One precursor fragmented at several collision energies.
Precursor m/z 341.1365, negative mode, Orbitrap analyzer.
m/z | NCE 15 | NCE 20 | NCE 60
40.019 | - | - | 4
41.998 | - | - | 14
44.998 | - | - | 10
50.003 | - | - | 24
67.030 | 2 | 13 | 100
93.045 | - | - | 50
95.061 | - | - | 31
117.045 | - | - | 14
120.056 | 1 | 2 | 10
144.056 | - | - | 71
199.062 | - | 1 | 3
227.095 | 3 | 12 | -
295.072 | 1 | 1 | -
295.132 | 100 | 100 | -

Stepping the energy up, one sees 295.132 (C15H15N6O-) lose its lead to 67.030 (C3H3N2-).
adduct: [M+HCOO]-
formula: C15H16N6O
smiles: CCc1cc(C(=O)NCc2cccnc2-n2ccnc2)n[nH]1
